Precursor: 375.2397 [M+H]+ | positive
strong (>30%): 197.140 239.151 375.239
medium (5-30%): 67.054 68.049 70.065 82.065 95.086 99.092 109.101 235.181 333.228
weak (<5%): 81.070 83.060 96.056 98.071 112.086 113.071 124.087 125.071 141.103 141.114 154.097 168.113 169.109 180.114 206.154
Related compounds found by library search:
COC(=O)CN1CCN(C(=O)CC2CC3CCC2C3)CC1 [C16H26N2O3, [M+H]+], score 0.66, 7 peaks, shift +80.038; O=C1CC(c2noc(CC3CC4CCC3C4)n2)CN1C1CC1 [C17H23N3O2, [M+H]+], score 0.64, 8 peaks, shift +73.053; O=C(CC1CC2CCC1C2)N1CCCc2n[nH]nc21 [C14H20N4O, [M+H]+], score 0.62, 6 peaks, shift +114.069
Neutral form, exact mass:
374.2318
What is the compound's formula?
C20H30N4O3
Top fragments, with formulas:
239.151 C11H19N4O2+, 197.140 C9H17N4O+, 99.092 C5H11N2+
Assigned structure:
CCc1nc(CN(C(C)=O)C2CCN(C(=O)CC3CC4CCC3C4)C2)no1
Which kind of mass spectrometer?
Bruker timsTOF Pro 2
Energy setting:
20/40/60 eV combined
Collision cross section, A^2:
197.2
